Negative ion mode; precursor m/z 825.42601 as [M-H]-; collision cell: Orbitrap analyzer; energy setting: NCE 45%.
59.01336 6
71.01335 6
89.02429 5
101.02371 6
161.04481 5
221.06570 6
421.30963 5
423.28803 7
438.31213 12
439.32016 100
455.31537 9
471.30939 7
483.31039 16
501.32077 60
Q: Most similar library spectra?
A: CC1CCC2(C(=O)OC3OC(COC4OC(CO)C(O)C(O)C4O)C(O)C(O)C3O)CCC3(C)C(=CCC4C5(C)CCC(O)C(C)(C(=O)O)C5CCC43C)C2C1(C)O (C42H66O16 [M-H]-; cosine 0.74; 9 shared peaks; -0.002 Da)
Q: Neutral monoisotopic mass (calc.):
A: 826.4351
Q: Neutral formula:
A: C42H66O16
Q: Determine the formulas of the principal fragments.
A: 501.32077 C30H45O6-; 483.31039 C30H43O5-; 439.32016 C29H43O3-
Q: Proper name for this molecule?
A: 6-O-Hexopyranosyl-1-O-(3,19,23-trihydroxy-23,28-dioxoolean-12-en-28-yl)hexopyranose
Q: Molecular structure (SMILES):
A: CC1(C)CCC2(C(=O)OC3OC(COC4OC(CO)C(O)C(O)C4O)C(O)C(O)C3O)CCC3(C)C(=CCC4C5(C)CCC(O)C(C)(C(=O)O)C5CCC43C)C2C1O
